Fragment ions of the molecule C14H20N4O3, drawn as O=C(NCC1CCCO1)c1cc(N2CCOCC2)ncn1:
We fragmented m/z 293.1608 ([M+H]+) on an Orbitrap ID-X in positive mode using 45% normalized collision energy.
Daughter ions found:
- HIGH [>30%]: 137.0707, 85.0644 [C5H9O+], 209.1035 [C9H13N4O2+], 67.0539 [C5H7+]
- MID [5-30%]: 57.0696 [C4H9+], 43.0177 [C2H3O+], 221.1036 [C10H13N4O2+], 191.0927 [C9H11N4O+], 55.0540 [C4H7+], 293.1617 [C14H21N4O3+]
- LOW [<5%]: 84.0804 [C5H10N+], 210.0874, 41.0384 [C3H5+]
